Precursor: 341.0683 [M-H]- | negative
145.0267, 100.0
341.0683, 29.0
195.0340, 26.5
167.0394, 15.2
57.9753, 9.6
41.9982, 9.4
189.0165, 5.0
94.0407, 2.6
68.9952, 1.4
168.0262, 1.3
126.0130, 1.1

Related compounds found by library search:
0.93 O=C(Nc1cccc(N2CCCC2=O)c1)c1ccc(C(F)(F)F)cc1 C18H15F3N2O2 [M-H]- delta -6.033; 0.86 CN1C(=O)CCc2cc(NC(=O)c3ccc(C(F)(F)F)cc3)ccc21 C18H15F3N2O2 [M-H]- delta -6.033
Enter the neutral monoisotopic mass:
342.0762
Deduce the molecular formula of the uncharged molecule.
C14H13F3N4OS
Connectivity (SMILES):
Cc1nnc(N2CC(NC(=O)c3ccccc3C(F)(F)F)C2)s1
MS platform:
Orbitrap ID-X
Which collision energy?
NCE 20/30/60 merged
